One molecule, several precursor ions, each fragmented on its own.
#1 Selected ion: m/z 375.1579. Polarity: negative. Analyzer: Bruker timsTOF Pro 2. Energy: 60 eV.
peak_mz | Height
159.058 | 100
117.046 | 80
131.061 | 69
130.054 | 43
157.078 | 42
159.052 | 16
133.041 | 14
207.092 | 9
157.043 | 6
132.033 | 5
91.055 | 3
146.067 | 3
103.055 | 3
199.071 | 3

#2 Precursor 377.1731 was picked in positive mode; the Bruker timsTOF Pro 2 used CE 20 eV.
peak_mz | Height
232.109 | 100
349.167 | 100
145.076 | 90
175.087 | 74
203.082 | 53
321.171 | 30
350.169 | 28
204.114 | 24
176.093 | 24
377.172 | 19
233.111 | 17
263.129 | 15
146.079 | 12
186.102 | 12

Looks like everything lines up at 376.1652 from 375.1579 as [M-H]-, 376.1658 from 377.1731 as [M+H]+ neutral.
1. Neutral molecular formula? C20H20N6O2
2. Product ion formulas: from the [M+H]+ precursor, 203.082 C11H11N2O2+, 175.087 C10H11N2O+, 145.076 C9H9N2+
3. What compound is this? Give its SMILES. Cc1ccccc1-c1nnn(CC(=O)N2c3ccccc3NC(=O)C2(C)C)n1
